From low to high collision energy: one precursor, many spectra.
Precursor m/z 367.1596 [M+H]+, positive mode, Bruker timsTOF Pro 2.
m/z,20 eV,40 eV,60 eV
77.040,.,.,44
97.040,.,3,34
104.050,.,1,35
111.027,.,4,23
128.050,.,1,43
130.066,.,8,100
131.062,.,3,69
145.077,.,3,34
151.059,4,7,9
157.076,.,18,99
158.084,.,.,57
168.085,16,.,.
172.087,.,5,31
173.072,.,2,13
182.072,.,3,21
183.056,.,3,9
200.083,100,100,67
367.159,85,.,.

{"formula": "C20H22N4OS", "smiles": "CCC1c2ccsc2CCN1C(=O)Nc1cn(-c2ccccc2)nc1C"}
